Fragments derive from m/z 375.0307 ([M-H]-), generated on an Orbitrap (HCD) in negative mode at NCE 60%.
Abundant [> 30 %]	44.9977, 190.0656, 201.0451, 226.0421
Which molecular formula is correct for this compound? C18H14Cl2N2O3
Can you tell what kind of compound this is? Benzoic acids and derivatives
What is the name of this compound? FB23
Resolved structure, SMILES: c1(Cl)cc(-c2c(C)noc2C)cc(Cl)c1Nc1ccccc1C(=O)O
